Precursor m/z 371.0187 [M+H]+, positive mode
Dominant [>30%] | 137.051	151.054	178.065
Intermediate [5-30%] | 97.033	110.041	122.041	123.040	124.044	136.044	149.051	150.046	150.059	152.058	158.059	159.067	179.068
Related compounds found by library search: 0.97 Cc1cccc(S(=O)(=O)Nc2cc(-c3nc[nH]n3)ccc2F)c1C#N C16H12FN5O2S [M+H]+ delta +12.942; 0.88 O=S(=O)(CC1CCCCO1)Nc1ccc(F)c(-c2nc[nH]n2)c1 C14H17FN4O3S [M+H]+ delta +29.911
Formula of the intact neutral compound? C14H9ClF2N4O2S
Annotate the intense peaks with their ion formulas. 159.067 C8H7N4+, 110.041 C6H5FN+
Translate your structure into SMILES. O=S(=O)(Nc1cc(-c2nc[nH]n2)ccc1F)c1c(F)cccc1Cl
MS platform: Bruker timsTOF Pro 2
CE: 60 eV
CCS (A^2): 177.5
